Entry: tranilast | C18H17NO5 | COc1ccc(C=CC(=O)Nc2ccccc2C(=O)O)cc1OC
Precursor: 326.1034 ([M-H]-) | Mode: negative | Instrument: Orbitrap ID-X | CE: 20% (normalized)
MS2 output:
m/z 144.0451 intensité 15 <C9H6NO-> / m/z 254.1178 intensité 12 <C16H16NO2-> / m/z 266.0813 intensité 11 <C16H12NO3-> / m/z 267.0891 intensité 6 <C16H13NO3-> / m/z 282.1125 intensité 73 <C17H16NO3-> / m/z 326.1021 intensité 100 <C18H16NO5->
